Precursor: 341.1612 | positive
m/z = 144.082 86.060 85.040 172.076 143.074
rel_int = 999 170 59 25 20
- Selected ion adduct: [M+H]+
- Which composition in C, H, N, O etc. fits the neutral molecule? C18H20N4O3
- Which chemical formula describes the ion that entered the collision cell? C18H21N4O3+
- Can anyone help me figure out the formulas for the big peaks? 144.082 C10H10N+; 86.060 C4H8NO+; 85.040 C3H5N2O+
- Detected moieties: amide, benzene ring, indole, morpholine
- Deduced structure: c1(C2COCCN2C(=O)Cc2c[nH]c3c(C)cccc23)nnc(C)o1
- Instrument: Bruker timsTOF Pro 2
- CE: 40 eV
- CCS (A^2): 177.0
